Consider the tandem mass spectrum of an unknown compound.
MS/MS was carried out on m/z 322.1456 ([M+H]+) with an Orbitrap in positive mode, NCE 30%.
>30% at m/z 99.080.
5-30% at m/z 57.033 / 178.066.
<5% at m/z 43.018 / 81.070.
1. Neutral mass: 321.1376
2. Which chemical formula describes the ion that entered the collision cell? C17H21FNO4+
3. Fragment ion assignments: 178.066 C10H9FNO+, 99.080 C6H11O+, 57.033 C3H5O+
4. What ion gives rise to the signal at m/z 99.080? C6H11O+
5. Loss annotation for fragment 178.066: C7H12O3
6. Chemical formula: C17H20FNO4
7. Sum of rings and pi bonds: 8
8. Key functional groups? carboxylic acid; amide; benzene ring; aryl fluoride
9. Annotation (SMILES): O1CCCC(C)(C(=O)N2CCc3cc(F)c(C(=O)O)cc3C2)C1
